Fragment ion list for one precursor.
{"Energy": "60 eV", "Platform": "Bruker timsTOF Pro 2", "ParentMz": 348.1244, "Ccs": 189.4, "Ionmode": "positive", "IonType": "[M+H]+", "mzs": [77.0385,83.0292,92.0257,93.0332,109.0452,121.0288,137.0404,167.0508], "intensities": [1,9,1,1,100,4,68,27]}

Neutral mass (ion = [M+H]+): 348.1244 - 1.0073 = 347.1171 Da.
Taking C18H18FNO5 from the 76 candidates at 10 ppm (+0.6 ppm error, RDBE 10).
Top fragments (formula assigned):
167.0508 C9H8FO2+, loss of C9H11NO3
137.0404 C8H6FO+, loss of C10H13NO4
121.0288 C7H5O2+, loss of C11H14FNO3
109.0452 C7H6F+, loss of C11H13NO5; fluorobenzyl
Structure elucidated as COC(=O)c1cc(F)ccc1COc1ccc(C(=O)NCCO)cc1; its formula is C18H18FNO5.
